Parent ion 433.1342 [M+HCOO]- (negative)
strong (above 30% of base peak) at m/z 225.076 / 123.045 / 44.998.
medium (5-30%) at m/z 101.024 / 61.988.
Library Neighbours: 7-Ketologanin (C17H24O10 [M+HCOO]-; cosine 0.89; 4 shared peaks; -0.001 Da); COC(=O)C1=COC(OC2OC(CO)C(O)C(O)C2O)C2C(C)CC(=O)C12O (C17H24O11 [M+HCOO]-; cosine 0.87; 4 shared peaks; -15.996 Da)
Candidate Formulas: C14H16N10O4 (+1.0 ppm), C18H25FO6S (+1.1 ppm), C13H23ClF6N2O2 (+2.0 ppm), C12H23F6N2O3P (+2.4 ppm), C17H24O10 (-2.4 ppm); 67 CHNOPSFCl formulas within 5 ppm
Formula: C17H24O10
Precursor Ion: C18H25O12-
Fragments: 225.076 C11H13O5-; 123.045 C7H7O2-; 101.024 C4H5O3-; 44.998 CHO2-
Rdbe: 6
Class: Prenol lipids / Terpene glycosides
Smiles: COC(=O)C1=COC(OC2OC(CO)C(O)C(O)C2O)C2C(CO)=CCC12
Name: Geniposide
Reported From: Gardenia jasminoides, Rehmannia glutinosa, Lippia alba, Eucommia ulmoides and 5 more
Instrument: Orbitrap ID-X
Collision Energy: NCE 20%
